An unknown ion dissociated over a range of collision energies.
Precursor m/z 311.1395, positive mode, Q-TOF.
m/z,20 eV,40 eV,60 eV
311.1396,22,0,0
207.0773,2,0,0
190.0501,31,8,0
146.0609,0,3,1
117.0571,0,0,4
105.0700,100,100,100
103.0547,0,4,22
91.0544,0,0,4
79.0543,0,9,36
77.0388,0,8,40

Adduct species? [M+H]+. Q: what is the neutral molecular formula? C18H18N2O3. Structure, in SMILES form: Cc1ccc(CNC(=O)c2ccc(N3CCOC3=O)cc2)cc1.
